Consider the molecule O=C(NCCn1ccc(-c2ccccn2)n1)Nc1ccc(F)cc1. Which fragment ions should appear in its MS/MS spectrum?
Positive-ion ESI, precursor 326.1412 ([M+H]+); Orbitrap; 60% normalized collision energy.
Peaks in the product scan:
mz,intensity,formula
44.049,100,C2H6N+
146.071,100,C8H8N3+
215.093,95,C11H11N4O+
181.077,63,C9H10FN2O+
158.071,26,C9H8N3+
110.040,17,C6H5FN+
70.029,17,C3H4NO+
172.087,16,C10H10N3+
159.079,9,C9H9N3+
117.057,9,
118.065,7,
143.073,7,
